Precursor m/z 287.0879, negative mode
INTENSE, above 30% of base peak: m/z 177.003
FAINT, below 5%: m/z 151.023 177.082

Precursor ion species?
[M-H]-
Formulas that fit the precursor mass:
C10H11F3N6O (+1.8 ppm), C12H17FN2O3S (+2.7 ppm), C12H17F5S (-6.7 ppm), C9H21O8P (-7.7 ppm); 44 CHNOPSFCl formulas within 10 ppm
Molecular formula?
C10H11F3N6O
For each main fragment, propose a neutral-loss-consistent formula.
177.003 C4F3N4O-, 151.023 C3H2F3N4-
Hydrogen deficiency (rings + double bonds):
7
Best-matching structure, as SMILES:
CCn1nc(C)cc1C(=O)Nc1nnc(C(F)(F)F)[nH]1
Instrument:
Bruker timsTOF Pro 2
Which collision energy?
40 eV
CCS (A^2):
160.0
